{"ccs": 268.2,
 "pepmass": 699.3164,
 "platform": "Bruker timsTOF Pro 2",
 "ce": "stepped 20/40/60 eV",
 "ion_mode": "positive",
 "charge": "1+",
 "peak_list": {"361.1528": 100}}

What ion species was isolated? [2M+Na]+
What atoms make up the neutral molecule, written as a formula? C20H22N2O3
Which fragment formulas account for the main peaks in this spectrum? 361.1528 C20H22N2NaO3+
